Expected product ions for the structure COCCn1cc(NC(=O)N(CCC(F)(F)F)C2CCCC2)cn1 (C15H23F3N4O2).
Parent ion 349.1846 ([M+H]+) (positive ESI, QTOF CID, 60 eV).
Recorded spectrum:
81.045 = 69
93.045 = 18
108.056 = 23
109.040 = 64
110.037 = 23
118.040 = 7
136.051 = 100
168.077 = 15
